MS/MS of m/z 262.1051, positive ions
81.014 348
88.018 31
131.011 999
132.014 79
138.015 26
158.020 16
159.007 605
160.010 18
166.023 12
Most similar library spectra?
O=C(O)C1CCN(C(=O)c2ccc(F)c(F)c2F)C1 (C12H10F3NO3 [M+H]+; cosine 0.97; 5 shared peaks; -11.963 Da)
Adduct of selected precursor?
[M+H]+
Candidate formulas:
C12H14F3NO2 (+0.6 ppm), C10H11N7O2 (+1.5 ppm), C9H16ClN5O2 (-5.5 ppm), C5H11F4N7O (+6.5 ppm), C18H12FN (+9.4 ppm); 21 CHNOPSFCl formulas within 10 ppm
Candidate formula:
C12H14F3NO2
Composition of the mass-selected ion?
C12H15F3NO2+
Peak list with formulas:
131.011 C6H2F3+
Suggested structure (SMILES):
CCC(C)(CO)NC(=O)c1cc(F)c(F)cc1F
MS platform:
Bruker timsTOF Pro 2
Which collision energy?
60 eV
Collision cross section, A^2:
151.6
